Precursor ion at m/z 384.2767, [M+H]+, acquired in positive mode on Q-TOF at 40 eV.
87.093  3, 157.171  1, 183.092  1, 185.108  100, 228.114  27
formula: C22H33N5O
smiles: CCC(C)(C)N1CCN(C(=O)NC(Cc2nccn2C)c2ccccc2)CC1
name: N-[2-(1-methyl-1H-imidazol-2-yl)-1-phenylethyl]-4-(2-methylbutan-2-yl)piperazine-1-carboxamide
